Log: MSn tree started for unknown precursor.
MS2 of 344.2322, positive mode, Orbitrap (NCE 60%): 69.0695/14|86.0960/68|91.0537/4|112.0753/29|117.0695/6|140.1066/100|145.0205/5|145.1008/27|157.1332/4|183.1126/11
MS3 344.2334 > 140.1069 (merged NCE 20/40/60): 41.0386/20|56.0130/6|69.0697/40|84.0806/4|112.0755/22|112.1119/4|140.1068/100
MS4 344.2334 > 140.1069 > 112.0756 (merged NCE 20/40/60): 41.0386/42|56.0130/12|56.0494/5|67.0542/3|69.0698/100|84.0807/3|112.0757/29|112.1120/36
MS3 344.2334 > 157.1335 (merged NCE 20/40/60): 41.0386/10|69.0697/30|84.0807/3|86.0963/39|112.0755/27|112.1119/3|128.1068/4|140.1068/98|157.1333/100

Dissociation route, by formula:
C20H30N3O2+ -(C12H16N2O)-> C8H14NO+ -(C2H4)-> C6H10NO+
C20H30N3O2+ -(C12H13NO)-> C8H17N2O+
Adduct	[M+H]+
Formula	C20H29N3O2
Name	1-[3-oxo-3-(piperidin-1-yl)propyl]-3-[(1,2,3,4-tetrahydronaphthalen-1-yl)methyl]urea
Smiles	C1CCCCN1C(=O)CCNC(=O)NCC1CCCc2ccccc21
